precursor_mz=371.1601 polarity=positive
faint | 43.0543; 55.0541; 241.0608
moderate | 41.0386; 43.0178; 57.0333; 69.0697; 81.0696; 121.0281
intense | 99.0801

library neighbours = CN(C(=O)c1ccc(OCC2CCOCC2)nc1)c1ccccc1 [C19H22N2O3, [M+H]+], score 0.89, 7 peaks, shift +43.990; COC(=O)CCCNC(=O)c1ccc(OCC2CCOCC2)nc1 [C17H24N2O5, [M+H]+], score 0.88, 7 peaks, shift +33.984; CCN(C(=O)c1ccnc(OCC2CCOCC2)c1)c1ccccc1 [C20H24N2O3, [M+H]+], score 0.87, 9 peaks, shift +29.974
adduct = [M+H]+
candidate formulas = C20H22N2O5 (-0.1 ppm), C21H26N2S2 (-2.5 ppm), C23H21F3O (-4.4 ppm), C10H24Cl2N10O (+4.5 ppm); 41 CHNOPSFCl formulas within 5 ppm
formula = C20H22N2O5
fragments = 241.0608 C13H9N2O3+, 121.0281 C7H5O2+, 99.0801 C6H11O+, 81.0696 C6H9+, 69.0697 C5H9+, 57.0333 C3H5O+, 43.0178 C2H3O+, 41.0386 C3H5+
smiles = COC(=O)c1ccc(NC(=O)c2ccnc(OCC3CCOCC3)c2)cc1
instrument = Orbitrap ID-X, MSn scans merged into one pseudo-MS2
collision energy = stepped or merged NCE 15/20/40/60
